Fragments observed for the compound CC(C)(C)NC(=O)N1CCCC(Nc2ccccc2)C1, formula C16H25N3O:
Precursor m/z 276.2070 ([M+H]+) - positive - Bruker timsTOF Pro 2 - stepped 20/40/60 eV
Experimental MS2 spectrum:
77.039:2 82.066:4 84.081:100 106.066:7 118.065:3 127.087:17 130.066:3 132.081:2 158.097:5 175.123:8 177.139:7 183.150:8 185.108:3 203.118:41 220.145:25 276.207:14
